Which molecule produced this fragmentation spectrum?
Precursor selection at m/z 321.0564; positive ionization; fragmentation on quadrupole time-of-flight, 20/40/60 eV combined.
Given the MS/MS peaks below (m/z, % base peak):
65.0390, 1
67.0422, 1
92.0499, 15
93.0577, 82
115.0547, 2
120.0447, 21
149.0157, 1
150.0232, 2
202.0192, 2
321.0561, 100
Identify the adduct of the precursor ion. [M+H]+
Which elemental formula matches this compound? C16H14Cl2N2O
Exam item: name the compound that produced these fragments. N-[1-(3,4-dichlorophenyl)cyclopropyl]-2-(pyridin-3-yl)acetamide
Structure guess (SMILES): O=C(Cc1cccnc1)NC1(c2ccc(Cl)c(Cl)c2)CC1
